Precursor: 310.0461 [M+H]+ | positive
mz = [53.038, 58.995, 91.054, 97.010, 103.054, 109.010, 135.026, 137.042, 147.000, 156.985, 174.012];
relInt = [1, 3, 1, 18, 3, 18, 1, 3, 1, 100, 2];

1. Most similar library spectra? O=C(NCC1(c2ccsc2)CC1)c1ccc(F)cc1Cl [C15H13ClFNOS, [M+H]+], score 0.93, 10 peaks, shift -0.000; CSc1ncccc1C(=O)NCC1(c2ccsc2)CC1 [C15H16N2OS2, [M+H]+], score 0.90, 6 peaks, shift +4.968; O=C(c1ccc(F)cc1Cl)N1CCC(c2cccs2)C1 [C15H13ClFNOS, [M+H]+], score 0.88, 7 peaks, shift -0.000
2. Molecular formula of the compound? C15H13ClFNOS
3. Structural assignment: N(CC1(c2cccs2)CC1)C(=O)c1c(F)cccc1Cl
4. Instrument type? Orbitrap ID-X
5. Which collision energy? NCE 60
